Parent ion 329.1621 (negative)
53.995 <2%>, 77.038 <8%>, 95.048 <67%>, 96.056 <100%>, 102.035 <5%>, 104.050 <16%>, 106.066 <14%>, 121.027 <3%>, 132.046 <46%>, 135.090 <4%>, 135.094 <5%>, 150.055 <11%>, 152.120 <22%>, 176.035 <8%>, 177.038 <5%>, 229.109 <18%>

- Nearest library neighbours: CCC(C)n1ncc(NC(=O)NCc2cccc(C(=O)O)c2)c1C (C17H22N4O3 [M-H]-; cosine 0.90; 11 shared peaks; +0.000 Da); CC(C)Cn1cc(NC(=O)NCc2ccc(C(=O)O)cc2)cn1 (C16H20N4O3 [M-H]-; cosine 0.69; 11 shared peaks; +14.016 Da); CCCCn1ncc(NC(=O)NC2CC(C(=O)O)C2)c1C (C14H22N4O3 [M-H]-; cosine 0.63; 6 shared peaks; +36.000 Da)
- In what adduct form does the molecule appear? [M-H]-
- Molecular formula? C17H22N4O3
- Which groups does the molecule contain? carboxylic acid; urea; benzene ring; pyrazole
- SMILES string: Cc1c(NC(=O)NCc2cccc(C(=O)O)c2)cnn1CC(C)C
- Which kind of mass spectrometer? Bruker timsTOF Pro 2
- Which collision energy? 40 eV
- Collision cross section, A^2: 194.8
